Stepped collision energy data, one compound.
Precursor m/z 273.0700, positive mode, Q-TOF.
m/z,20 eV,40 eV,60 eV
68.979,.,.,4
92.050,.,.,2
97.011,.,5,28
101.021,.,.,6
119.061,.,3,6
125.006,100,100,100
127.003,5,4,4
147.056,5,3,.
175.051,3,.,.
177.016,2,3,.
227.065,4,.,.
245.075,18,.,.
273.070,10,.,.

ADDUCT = [M+H]+
FRAGMENTS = 245.075 C13H13N2OS+; 125.006 C6H5OS+; 97.011 C5H5S+
FORMULA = C14H12N2O2S
SMILES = Cc1ccc(C(=O)N2CC(=O)Nc3ccccc32)s1
NAME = 4-(5-methylthiophene-2-carbonyl)-1,2,3,4-tetrahydroquinoxalin-2-one
